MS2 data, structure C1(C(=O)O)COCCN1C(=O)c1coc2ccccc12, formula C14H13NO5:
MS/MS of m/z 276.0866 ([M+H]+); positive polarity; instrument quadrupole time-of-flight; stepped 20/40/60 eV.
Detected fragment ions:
m/e	Int.	label
86.0605	48	C4H8NO+
89.0388	256	C7H5+
117.0335	38	C8H5O+
145.0290	999	C9H5O2+
258.0377	53
